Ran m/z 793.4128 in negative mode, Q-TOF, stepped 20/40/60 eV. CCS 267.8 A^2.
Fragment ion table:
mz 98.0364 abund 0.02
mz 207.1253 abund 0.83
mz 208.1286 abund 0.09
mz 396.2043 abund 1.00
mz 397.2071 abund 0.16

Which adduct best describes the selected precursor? [2M-H]-. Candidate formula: C21H27N5O3. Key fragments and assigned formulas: 396.2043 C21H26N5O3-, 207.1253 C10H15N4O-. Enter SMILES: Cn1c(C2C(C3CC3)CCN2C(=O)NCc2cccc3c2CCOC3)n[nH]c1=O.
